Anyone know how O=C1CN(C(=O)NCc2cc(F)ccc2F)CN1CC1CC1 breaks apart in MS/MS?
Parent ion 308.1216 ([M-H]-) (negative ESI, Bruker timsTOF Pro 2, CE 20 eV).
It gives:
{"peak_mz": [113.0212,139.0876,148.0205,168.0266,225.0495,308.1218],
 "y": [8,100,10,85,3,39],
 "label": ["C6H3F2-","C7H11N2O-","C8H3FNO-","C8H4F2NO-","C10H7F2N2O2-","C15H16F2N3O2-"]}
CCS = 175.2
